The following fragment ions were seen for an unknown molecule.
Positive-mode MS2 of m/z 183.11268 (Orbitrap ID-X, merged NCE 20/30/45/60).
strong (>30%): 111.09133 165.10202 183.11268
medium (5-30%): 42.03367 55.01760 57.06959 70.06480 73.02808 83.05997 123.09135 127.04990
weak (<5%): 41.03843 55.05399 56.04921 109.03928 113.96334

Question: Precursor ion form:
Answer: [M+H]+
Question: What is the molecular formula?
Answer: C9H14N2O2
Question: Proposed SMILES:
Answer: Cc1nn(CCC(=O)O)c(C)c1C
